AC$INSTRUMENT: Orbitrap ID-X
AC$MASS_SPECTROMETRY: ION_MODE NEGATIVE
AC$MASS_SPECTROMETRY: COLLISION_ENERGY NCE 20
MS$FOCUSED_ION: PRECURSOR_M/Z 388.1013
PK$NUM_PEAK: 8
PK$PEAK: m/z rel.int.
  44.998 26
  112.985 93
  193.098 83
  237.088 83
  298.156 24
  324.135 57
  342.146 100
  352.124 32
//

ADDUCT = [M+Cl]-
CANDIDATE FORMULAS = C15H20FN5O2S (-0.8 ppm), C10H23F3N3O5P (-2.4 ppm), C11H23ClF3N3O4 (-2.9 ppm); 32 CHNOPSFCl formulas within 5 ppm
FORMULA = C15H20FN5O2S
FRAGMENTS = 352.124 C15H19FN5O2S-
GROUPS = sulfonamide; benzene ring; piperazine; pyrimidine; aryl fluoride
SMILES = CC(C)NS(=O)(=O)N1CCN(c2ncnc3c(F)cccc23)CC1
